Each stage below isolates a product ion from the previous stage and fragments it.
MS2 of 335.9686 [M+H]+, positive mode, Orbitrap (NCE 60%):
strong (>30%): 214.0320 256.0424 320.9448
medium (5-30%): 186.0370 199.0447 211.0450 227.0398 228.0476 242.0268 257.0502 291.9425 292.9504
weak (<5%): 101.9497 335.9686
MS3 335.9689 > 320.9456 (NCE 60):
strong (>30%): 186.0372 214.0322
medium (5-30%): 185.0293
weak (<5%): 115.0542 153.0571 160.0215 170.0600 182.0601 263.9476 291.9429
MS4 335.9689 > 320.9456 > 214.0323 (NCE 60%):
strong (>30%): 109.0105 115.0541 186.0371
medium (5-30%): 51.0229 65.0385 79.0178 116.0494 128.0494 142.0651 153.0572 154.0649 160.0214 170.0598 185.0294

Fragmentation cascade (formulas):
C14H11BrNO2S+ -(CH3)-> C13H8BrNO2S+ -(CBrO)-> C12H8NOS+
Q: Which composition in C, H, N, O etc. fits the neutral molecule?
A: C14H10BrNO2S
Q: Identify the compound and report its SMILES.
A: COc1cc(-c2nc3ccccc3s2)cc(Br)c1O
